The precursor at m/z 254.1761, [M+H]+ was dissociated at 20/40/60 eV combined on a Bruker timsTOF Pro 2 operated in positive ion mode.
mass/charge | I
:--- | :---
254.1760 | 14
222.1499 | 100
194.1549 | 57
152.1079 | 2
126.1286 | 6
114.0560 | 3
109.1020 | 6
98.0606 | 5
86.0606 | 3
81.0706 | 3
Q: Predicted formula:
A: C14H23NO3
Q: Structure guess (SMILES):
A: COC(=O)CCCC(=O)N1CCC2(CCCC2)C1
